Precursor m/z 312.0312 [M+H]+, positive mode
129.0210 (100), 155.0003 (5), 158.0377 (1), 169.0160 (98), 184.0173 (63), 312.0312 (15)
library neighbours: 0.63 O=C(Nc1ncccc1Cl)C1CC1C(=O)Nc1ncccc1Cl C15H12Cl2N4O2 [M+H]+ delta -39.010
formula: C11H10ClN5O2S
fragments: 184.0173 C6H6N3O2S+, 169.0160 C7H6ClN2O+, 155.0003 C6H4ClN2O+, 129.0210 C5H6ClN2+
smiles: Cc1n[nH]c(SCC(=O)Nc2ccc(Cl)cn2)nc1=O
instrument: Orbitrap ID-X
collision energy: NCE 15
